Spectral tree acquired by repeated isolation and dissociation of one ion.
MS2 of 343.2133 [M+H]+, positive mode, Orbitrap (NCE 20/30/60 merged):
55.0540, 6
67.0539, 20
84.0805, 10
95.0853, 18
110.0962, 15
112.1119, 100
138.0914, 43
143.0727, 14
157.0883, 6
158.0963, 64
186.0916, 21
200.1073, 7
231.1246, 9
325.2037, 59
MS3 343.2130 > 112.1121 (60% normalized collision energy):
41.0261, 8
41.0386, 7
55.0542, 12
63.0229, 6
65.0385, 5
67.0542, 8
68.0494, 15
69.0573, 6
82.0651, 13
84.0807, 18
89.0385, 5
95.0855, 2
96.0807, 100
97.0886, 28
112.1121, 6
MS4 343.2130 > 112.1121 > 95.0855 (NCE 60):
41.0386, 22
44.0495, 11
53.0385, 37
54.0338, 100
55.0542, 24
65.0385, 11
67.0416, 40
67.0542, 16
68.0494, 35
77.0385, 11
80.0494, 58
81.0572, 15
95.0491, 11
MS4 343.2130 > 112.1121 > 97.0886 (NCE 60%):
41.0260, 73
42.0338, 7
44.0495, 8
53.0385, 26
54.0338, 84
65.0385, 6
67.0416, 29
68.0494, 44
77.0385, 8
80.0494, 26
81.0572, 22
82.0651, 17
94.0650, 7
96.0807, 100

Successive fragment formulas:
C19H27N4O2+ -(C12H13N3O2)-> C7H14N+ -(H3N)-> C7H11+
C19H27N4O2+ -(C12H13N3O2)-> C7H14N+ -(CH3)-> C6H11N+
{"formula": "C19H26N4O2", "smiles": "C1(C(C)(C)O)CCCN1C(=O)Cc1nnn(-c2ccc(C)cc2)c1C"}
